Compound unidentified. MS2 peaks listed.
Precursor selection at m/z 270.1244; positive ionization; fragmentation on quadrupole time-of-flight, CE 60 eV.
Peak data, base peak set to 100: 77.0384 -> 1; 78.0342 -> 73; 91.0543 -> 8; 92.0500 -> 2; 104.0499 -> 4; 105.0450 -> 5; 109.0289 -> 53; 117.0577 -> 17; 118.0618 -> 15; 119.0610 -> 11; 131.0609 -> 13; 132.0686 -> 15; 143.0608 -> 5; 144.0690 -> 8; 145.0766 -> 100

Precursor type [M+H]+; M(neutral) = 270.1244 - 1.0073 = 269.1171 Da.
Formula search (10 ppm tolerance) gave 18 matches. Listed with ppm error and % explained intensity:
C12H16FN3O3 -1.7 ppm, 99%
C15H15N3O2 +2.6 ppm, 100%
C8H12FN9O +8.3 ppm, 79%
C12H19N3O2S -9.9 ppm, 99%
Rather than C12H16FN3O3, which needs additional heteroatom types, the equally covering C15H15N3O2 is selected (+2.6 ppm, RDBE 10).
Given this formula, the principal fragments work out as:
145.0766 C9H9N2+, loss of C6H7NO2
144.0690 C9H8N2+, loss of C6H8NO2
143.0608 C9H7N2+, loss of C6H9NO2
132.0686 C8H8N2+, loss of C7H8NO2
131.0609 C8H7N2+, loss of C7H9NO2
119.0610 C7H7N2+, loss of C8H9NO2
117.0577 C8H7N+, loss of C7H9N2O2
109.0289 C6H5O2+, loss of C9H11N3
78.0342 C5H4N+, loss of C10H12N2O2
Rough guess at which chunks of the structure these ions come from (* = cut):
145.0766 *CCc1cn2ccccc2n1
144.0690 *CCc1cn2ccccc2n1
143.0608 *CCc1cn2ccccc2n1
132.0686 *Cc1cn2ccccc2n1
Spectrum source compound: Cc1ccc(C(=O)NCCc2cn3ccccc3n2)o1, C15H15N3O2.
